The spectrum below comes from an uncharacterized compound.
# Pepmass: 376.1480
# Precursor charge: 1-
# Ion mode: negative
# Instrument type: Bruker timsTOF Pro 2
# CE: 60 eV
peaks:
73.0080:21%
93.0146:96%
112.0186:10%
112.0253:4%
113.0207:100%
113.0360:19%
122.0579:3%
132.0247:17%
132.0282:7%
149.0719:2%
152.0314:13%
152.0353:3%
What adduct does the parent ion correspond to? [M-H]-. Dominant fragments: 113.0207 C6H3F2-, 93.0146 C6H2F-, 73.0080 C6H-. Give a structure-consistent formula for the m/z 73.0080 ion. C6H-. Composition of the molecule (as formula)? C19H21F2N3O3. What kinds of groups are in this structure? amide, methoxy, benzene ring, pyridine, aryl fluoride. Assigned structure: Cc1cnc(CN(C)C(=O)CNC(=O)c2cc(F)cc(F)c2)c(C)c1OC.
